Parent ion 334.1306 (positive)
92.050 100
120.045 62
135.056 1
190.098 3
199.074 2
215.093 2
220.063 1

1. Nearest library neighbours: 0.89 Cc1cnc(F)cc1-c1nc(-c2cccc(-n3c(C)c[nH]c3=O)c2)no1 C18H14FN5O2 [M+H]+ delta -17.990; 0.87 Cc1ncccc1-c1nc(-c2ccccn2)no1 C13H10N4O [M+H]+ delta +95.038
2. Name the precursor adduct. [M+H]+
3. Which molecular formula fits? C18H15N5O2
4. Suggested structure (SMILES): Cc1ncccc1-c1nc(-c2cccc(-n3c(C)c[nH]c3=O)c2)no1
5. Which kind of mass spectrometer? Bruker timsTOF Pro 2
6. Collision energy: 40 eV
7. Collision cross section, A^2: 188.3
